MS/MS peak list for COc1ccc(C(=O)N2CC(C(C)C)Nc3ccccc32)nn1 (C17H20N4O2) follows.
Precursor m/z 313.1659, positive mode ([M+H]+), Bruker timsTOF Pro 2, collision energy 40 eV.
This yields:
m/z, rel_int
109.040, 201
132.069, 135
133.077, 1000
137.035, 138
175.123, 68
176.131, 137
203.118, 98
227.093, 86
CCS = 173.7
